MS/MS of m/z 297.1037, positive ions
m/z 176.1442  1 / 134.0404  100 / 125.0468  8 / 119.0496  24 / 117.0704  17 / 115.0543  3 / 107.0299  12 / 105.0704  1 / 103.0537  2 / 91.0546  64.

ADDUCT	[M+H]+
FORMULA	C17H13FN2O2
FRAGMENTS	134.0404 C8H5FN+; 119.0496 C8H7O+; 107.0299 C7H4F+; 91.0546 C7H7+
NAME	N-[(4-cyano-2-fluorophenyl)methyl]-2,3-dihydro-1-benzofuran-3-carboxamide
SMILES	N#Cc1ccc(CNC(=O)C2COc3ccccc32)c(F)c1
INSTRUMENT	Bruker timsTOF Pro 2
COLLISION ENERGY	40 eV
CCS	171.7
